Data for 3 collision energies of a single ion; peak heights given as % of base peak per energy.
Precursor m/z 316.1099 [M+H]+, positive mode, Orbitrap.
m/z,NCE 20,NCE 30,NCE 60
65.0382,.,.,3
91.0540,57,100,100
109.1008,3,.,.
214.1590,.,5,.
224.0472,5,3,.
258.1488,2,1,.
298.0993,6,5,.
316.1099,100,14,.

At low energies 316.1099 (C18H19ClNO2+) dominates the spectrum; 91.0540 (C7H7+) does so at high energies.
Annotated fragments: 91.0540 C7H7+. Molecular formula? C18H18ClNO2. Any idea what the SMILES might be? O=C(O)C1CN(Cc2ccccc2)CC1c1ccc(Cl)cc1.
